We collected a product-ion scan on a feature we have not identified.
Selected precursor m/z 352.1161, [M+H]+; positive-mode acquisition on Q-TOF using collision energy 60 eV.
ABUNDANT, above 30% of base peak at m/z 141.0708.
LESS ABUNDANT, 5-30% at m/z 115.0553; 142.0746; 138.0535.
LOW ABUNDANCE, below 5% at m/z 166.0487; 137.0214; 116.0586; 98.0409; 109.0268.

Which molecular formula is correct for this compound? C18H16F3NO3. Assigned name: (3S,4S)-1-[2-(naphthalen-2-yl)acetyl]-4-(trifluoromethyl)pyrrolidine-3-carboxylic acid. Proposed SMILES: O=C(O)C1CN(C(=O)Cc2ccc3ccccc3c2)CC1C(F)(F)F.
